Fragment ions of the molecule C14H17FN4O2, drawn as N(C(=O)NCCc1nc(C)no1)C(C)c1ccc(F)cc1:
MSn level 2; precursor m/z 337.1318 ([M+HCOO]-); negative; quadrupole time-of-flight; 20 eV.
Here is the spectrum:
mz,intensity,formula
291.128,3,C14H16FN4O2-
193.079,49,C10H10FN2O-
193.070,9,
181.079,100,C9H10FN2O-
97.041,7,C4H5N2O-
Collision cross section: 184.2
